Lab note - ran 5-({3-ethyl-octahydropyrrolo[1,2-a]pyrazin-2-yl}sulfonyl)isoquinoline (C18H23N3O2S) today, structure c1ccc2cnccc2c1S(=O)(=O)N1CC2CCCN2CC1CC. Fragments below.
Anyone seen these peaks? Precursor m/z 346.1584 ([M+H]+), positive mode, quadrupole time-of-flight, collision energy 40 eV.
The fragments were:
81.0576 4 C5H7N+
82.0658 6 C5H8N+
84.0812 100 C5H10N+
96.0812 3 C6H10N+
124.1127 5 C8H14N+
125.1078 6 C7H13N2+
128.0494 3 C9H6N+
138.1286 3 C9H16N+
153.1392 6 C9H17N2+
346.1589 6 C18H24N3O2S+
CCS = 179.7
